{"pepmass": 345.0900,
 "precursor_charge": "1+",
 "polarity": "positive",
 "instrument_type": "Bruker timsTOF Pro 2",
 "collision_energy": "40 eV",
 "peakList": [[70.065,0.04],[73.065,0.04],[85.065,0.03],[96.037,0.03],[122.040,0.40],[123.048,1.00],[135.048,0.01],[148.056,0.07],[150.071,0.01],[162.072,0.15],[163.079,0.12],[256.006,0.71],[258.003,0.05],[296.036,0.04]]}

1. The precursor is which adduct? [M+H]+
2. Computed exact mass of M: 344.0818
3. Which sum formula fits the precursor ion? C12H17F4N2O3S+
4. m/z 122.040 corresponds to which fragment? C7H5FN+
5. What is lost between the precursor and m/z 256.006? C4H11NO
6. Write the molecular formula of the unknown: C12H16F4N2O3S
7. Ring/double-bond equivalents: 4
8. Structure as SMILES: O=S(=O)(c1cc(F)ccc1NCC(C)(N)COC)C(F)(F)F
9. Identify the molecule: N1-(4-fluoro-2-trifluoromethanesulfonylphenyl)-3-methoxy-2-methylpropane-1,2-diamine
